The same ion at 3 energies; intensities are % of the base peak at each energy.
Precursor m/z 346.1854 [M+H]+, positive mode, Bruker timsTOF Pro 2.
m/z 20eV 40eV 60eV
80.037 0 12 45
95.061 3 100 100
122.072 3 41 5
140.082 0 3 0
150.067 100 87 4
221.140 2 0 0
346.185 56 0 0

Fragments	150.067 C7H8N3O+, 122.072 C6H8N3+, 80.037 C4H4N2+
Formula	C15H22F3N5O
Smiles	CC1CN(CC(F)(F)F)CCN(C(=O)c2cnc(N(C)C)cn2)C1
